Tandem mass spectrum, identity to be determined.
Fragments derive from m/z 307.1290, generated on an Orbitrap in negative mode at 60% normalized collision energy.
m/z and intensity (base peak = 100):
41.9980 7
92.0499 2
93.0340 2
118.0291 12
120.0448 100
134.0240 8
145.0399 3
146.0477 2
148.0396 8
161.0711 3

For [M-H]- the neutral molecule weighs 307.1290 + 1.0073 = 308.1363.
For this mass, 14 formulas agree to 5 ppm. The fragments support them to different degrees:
C9H21N6O4P +0.3 ppm, 76%
C16H21FN2OS +1.3 ppm, 89%
C15H20N2O5 -3.1 ppm, 100%
In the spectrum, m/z 134.0240 is attributed to C7H4NO2- from C15H20N2O5, which C16H21FN2OS cannot reproduce.
The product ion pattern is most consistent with C15H20N2O5 (mass error -3.1 ppm, RDBE 7).
Top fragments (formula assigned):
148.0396 C8H6NO2-, loss of C7H13NO3
134.0240 C7H4NO2-, loss of C8H15NO3
120.0448 C7H6NO-, loss of C8H13NO4
118.0291 C7H4NO-, loss of C8H15NO4
41.9980 CNO-, loss of C14H19NO4; cyanate
Fragment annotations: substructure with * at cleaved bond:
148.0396 *Cn1c(=O)oc2ccccc21
134.0240 *n1c(=O)oc2ccccc21
In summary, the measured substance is COCCC(C)(O)CNC(=O)Cn1c(=O)oc2ccccc21, of composition C15H20N2O5.
